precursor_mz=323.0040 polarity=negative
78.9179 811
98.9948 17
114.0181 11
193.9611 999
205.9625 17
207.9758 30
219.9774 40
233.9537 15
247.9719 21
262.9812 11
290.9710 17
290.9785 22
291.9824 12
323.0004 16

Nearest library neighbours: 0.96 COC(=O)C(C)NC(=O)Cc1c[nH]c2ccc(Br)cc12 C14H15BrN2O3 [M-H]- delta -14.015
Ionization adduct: [M-H]-
Top-ranked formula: C13H13BrN2O3
Exercise: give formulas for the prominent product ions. 219.9774 C10H7BrN-, 207.9758 C9H7BrN-, 193.9611 C8H5BrN-, 78.9179 Br-
If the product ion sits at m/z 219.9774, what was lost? C3H5NO3
What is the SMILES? COC(=O)CNC(=O)Cc1c[nH]c2cc(Br)ccc12
Which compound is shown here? methyl 2-[2-(6-bromo-1H-indol-3-yl)acetamido]acetate
Instrument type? Bruker timsTOF Pro 2
CE: 40 eV
CCS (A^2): 187.4
